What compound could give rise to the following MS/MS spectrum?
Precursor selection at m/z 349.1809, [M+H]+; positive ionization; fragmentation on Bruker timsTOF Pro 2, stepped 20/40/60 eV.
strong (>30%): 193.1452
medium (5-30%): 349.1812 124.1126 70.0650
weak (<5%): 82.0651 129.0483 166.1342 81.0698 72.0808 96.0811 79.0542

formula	C16H24N6OS
smiles	Cc1nc(NC(=O)C(C)N2CCCC(Cn3cncn3)C2)sc1C
